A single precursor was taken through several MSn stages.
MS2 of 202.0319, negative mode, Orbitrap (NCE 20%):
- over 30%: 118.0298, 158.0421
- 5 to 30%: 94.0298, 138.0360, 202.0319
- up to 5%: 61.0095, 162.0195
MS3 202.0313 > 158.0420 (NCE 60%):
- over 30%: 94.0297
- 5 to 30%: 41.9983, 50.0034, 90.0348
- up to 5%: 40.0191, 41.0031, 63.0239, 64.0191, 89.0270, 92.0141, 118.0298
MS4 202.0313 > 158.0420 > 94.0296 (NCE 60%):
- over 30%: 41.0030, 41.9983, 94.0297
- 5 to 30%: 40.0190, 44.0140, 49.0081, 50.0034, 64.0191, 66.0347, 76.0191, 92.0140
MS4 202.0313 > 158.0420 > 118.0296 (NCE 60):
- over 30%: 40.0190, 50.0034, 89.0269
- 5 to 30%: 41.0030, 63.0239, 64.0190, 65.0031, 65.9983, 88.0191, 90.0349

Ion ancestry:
C8H6F2NO3- -(CO2)-> C7H6F2NO- -(C2H2F2)-> C5H4NO-
C8H6F2NO3- -(CO2)-> C7H6F2NO- -(F2H2)-> C7H4NO-
1. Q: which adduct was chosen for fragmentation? [M-H]-
2. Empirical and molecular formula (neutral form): C8H7F2NO3
3. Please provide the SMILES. O=C(O)c1ccn(CC(F)F)c(=O)c1
